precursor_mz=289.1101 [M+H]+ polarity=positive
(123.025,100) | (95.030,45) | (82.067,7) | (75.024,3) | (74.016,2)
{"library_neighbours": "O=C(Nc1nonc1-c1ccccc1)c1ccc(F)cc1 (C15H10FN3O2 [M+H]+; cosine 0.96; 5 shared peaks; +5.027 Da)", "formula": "C14H13FN4O2", "rdbe": "10", "smiles": "CCC(CC#N)NC(=O)c1noc(-c2ccc(F)cc2)n1", "name": "N-(1-cyanobutan-2-yl)-5-(4-fluorophenyl)-1,2,4-oxadiazole-3-carboxamide", "instrument": "Bruker timsTOF Pro 2", "collision_energy": "40 eV", "ccs": "168.3"}
